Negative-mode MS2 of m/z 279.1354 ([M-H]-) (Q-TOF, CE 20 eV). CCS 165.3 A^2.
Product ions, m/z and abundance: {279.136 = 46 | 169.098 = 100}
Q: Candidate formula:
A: C14H20N2O4
Q: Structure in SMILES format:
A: C1C2C(NC(=O)N3CCC4CCC(O)C43)CC12C(=O)O
